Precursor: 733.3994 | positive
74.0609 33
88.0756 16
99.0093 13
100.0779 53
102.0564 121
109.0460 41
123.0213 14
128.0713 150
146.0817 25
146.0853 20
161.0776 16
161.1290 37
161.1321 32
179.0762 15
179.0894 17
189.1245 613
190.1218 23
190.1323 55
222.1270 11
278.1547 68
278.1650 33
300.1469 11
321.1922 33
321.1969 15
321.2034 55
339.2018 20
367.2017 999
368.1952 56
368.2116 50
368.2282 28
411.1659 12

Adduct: [2M+H]+
Neutral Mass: 366.1955
Formula: C19H27FN2O4
Precursor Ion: C38H55F2N4O8+
Fragments: 189.1245 C8H17N2O3+; 128.0713 C6H10NO2+; 102.0564 C4H8NO2+
Smiles: CC(CC(=O)N1CCOC(CN(C)CC(=O)O)C1)Cc1cccc(F)c1
Instrument: Bruker timsTOF Pro 2
Collision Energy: 60 eV
Ccs: 256.1
